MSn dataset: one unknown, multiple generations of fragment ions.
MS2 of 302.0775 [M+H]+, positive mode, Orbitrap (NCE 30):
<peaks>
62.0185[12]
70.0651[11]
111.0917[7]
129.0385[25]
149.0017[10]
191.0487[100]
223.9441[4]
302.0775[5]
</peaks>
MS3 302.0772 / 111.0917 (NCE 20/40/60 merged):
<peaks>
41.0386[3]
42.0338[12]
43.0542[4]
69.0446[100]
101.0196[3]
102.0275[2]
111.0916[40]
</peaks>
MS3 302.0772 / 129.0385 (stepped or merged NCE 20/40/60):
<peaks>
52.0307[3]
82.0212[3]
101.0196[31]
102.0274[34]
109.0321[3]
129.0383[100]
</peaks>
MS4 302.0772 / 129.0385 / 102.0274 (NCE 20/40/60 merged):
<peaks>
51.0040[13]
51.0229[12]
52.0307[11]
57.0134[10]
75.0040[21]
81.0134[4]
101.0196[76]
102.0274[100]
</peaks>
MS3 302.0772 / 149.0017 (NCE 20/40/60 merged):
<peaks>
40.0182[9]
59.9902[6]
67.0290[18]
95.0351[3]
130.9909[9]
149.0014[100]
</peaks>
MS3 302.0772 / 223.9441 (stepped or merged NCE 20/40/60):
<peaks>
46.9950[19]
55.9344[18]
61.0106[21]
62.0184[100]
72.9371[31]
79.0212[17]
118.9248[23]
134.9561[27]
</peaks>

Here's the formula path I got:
C12H14F2N3O2S+, minus C6H3F2NO2S gives C6H11N2+
Question: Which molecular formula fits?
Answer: C12H13F2N3O2S
Question: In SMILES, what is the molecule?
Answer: CC(C)n1cnc(S(=O)(=O)Nc2ccc(F)c(F)c2)c1
Question: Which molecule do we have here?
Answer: N-(3,4-difluorophenyl)-1-(propan-2-yl)-1H-imidazole-4-sulfonamide
